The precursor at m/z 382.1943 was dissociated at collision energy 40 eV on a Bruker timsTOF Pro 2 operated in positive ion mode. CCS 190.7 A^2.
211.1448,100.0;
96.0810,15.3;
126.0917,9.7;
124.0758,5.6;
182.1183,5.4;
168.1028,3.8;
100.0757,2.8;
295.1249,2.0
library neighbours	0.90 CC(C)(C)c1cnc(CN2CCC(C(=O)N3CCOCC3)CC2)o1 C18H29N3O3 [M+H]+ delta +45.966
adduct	[M+H]+
candidate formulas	C19H25F2N3O3 (+1.6 ppm), C14H29ClFN7S (-2.0 ppm), C27H24FN (-5.9 ppm); 61 CHNOPSFCl formulas within 10 ppm
formula	C19H25F2N3O3
fragments	126.0917 C7H12NO+; 124.0758 C7H10NO+; 96.0810 C6H10N+
smiles	O=C(CCN1CCCC(C(=O)N2CCOCC2)C1)Nc1ccc(F)c(F)c1
name	N-(3,4-difluorophenyl)-3-[3-(morpholine-4-carbonyl)piperidin-1-yl]propanamide
